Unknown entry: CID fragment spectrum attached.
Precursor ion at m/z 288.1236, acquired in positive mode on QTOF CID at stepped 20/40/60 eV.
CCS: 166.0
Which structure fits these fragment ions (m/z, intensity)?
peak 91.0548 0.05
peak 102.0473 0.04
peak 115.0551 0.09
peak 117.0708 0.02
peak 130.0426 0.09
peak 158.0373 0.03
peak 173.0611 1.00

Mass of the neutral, [M+H]+ basis: 288.1236 - 1.0073 = 287.1163 Da
Against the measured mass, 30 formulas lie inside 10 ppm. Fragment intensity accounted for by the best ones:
C7H19FN5O4P +1.6 ppm, 94%
C16H17NO4 +2.0 ppm, 100%
C10H18N5O3P +5.6 ppm, 98%
C9H14FN7O3 +7.3 ppm, 100%
Tie-break: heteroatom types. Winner C16H17NO4 (+2.0 ppm, RDBE 9); runner-up C9H14FN7O3 needs more element kinds.
Subformula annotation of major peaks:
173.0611 C11H9O2+, loss of C5H9NO2
130.0426 C9H6O+, loss of C7H12NO3
115.0551 C9H7+, loss of C7H11NO4
102.0473 C8H6+, loss of C8H12NO4
91.0548 C7H7+, loss of C9H11NO4; benzyl/tropylium
Observed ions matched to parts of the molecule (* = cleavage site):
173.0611 *C(=O)c1coc2ccc(CC)cc12
130.0426 *Cc1ccc2occ(*)c2c1
Best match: 5-ethyl-N-(5-methyl-2-oxooxolan-3-yl)-1-benzofuran-3-carboxamide (C16H17NO4), SMILES CCc1ccc2occ(C(=O)NC3CC(C)OC3=O)c2c1
